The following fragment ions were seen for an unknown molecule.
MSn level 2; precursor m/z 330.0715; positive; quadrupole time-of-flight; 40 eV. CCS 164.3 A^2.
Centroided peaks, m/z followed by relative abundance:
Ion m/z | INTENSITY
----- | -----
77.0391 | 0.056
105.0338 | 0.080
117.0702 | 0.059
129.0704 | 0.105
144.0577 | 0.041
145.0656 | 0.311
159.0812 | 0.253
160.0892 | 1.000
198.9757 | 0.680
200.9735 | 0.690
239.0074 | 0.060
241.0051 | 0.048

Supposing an [M+H]+ ion, M works out to 330.0715 - 1.0073 = 329.0642 Da.
The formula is C14H20BrNO3 (+4.8 ppm, RDBE 5).
Fragment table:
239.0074 C11H12BrO+, loss of C3H9NO2
198.9757 C8H8BrO+, loss of C6H13NO2
160.0892 C11H12O+, loss of C3H9BrNO2
159.0812 C11H11O+, loss of C3H10BrNO2
145.0656 C10H9O+, loss of C4H12BrNO2
129.0704 C10H9+, loss of C4H12BrNO3
105.0338 C7H5O+, loss of C7H16BrNO2
Formula C14H20BrNO3 - structure CCC(=O)NCC(CO)Cc1ccc(OC)c(Br)c1.
